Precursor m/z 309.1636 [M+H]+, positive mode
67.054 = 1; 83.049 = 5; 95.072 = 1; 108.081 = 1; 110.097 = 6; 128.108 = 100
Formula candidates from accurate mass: C24H20 (-0.6 ppm), C16H24N2O2S (+1.5 ppm), C14H29O3PS (-3.8 ppm), C15H29ClO2S (-4.4 ppm), C9H21FN8OS (+6.5 ppm); 27 CHNOPSFCl formulas within 10 ppm. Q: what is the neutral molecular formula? C16H24N2O2S. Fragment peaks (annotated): 128.108 C7H14NO+, 110.097 C7H12N+, 83.049 C5H7O+. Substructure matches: amide, alcohol, tertiary amine, piperidine, thiophene. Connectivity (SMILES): O=C(CCN1CCC(CO)CC1)N1CCc2sccc2C1. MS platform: Bruker timsTOF Pro 2. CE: 40 eV. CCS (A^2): 178.2.
